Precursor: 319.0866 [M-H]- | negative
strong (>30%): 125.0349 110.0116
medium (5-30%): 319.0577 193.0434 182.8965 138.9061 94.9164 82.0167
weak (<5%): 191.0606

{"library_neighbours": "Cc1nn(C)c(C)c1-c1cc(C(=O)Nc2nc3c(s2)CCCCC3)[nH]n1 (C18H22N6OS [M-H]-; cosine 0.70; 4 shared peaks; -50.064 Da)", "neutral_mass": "320.0943", "candidate_formulas": "C9H23Cl2N4O2P (+1.0 ppm), C14H16N4O3S (-1.4 ppm), C12H10F2N8O (-2.1 ppm), C15H22Cl2O3 (-2.3 ppm); 35 CHNOPSFCl formulas within 5 ppm", "formula": "C14H16N4O3S", "precursor_ion": "C14H15N4O3S-", "fragments": "193.0434 C9H9N2OS-, 125.0349 C5H5N2O2-, 110.0116 C4H2N2O2-, 82.0167 C3H2N2O-", "groups": "methoxy; urea; pyrrolidine; thiophene", "smiles": "COc1nccnc1OC1CCN(C(=O)Nc2cccs2)C1", "instrument": "Orbitrap ID-X", "collision_energy": "NCE 20/30/60 merged"}
